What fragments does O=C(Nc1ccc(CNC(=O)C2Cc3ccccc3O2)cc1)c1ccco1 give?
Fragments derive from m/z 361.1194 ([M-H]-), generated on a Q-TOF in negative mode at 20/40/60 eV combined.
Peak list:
- 117.034/2 C8H5O-
- 119.051/52 C8H7O-
- 144.046/14 C9H6NO-
- 162.056/100 C9H8NO2-
- 361.120/41 C21H17N2O4-
Collision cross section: 194.8
